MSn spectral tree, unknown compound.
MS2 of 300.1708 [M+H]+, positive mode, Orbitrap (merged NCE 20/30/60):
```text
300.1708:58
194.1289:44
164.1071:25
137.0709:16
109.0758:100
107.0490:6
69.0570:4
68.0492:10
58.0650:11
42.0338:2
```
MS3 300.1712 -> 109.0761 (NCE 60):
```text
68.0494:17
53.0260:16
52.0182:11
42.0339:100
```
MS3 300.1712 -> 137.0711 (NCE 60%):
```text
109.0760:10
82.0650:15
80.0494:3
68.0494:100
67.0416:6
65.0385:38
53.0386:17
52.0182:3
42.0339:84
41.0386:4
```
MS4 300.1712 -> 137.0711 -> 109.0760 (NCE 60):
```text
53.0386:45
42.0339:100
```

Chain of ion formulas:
C17H22N3O2+ -(C11H13NO2)-> C6H9N2+
C17H22N3O2+ -(C10H13NO)-> C7H9N2O+ -(CO)-> C6H9N2+
Elemental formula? C17H21N3O2
Any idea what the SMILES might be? Cc1n[nH]c(C)c1CC(=O)N1Cc2ccccc2OC(C)C1
